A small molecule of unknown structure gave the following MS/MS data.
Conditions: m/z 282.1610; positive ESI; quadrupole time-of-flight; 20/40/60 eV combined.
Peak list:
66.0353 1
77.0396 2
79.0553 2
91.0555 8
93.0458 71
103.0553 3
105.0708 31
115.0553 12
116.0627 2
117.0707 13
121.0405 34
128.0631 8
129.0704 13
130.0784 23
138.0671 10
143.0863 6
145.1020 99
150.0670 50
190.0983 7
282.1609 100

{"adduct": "[M+H]+", "precursor_ion": "C17H20N3O+", "formula": "C17H19N3O", "rdbe": "10", "smiles": "Cc1cnc(C(=O)N2CCC(c3ccccc3C)C2)cn1"}
